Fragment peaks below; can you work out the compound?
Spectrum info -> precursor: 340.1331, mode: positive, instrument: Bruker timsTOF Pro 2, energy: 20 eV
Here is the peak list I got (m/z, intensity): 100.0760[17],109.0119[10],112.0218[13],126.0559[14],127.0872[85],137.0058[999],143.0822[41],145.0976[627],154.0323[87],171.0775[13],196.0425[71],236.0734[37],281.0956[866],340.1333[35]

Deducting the [M+H]+ adduct from the precursor gives 340.1331 - 1.0073 = 339.1258 Da.
Of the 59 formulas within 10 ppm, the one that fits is C15H21N3O4S (+1.6 ppm, RDBE 7).
Given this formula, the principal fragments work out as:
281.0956 C13H17N2O3S+, loss of C2H5NO
154.0323 C7H8NOS+, loss of C8H14N2O3
145.0976 C6H13N2O2+, loss of C9H9NO2S
137.0058 C7H5OS+, loss of C8H17N3O3
127.0872 C6H11N2O+, loss of C9H11NO3S
The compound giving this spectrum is 1-[3-acetamido-3-(thiophen-2-yl)propanoyl]-3-hydroxypiperidine-3-carboxamide, C15H21N3O4S, SMILES C1CN(C(=O)CC(NC(C)=O)c2cccs2)CC(O)(C(N)=O)C1.
